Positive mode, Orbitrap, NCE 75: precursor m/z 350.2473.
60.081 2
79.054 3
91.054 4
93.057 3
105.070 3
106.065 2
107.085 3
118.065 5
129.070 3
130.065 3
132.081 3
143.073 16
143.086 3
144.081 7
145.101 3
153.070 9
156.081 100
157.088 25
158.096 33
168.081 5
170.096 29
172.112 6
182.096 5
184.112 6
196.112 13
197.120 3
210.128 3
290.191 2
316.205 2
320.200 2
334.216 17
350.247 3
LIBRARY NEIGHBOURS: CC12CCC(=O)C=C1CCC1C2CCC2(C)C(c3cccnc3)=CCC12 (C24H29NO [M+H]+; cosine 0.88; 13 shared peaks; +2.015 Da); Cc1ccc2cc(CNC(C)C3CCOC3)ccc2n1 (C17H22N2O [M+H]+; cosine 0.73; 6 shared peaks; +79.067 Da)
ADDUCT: [M+H]+
NEUTRAL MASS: 349.2406
FORMULA: C24H31NO
FRAGMENTS: 170.096 C12H12N+; 158.096 C11H12N+; 156.081 C11H10N+
GROUPS: alcohol, pyridine, steroid-type tetracycle
NAME: Abiraterone
SMILES: CC12CCC(O)CC1=CCC1C2CCC2(C)C(c3cccnc3)=CCC12
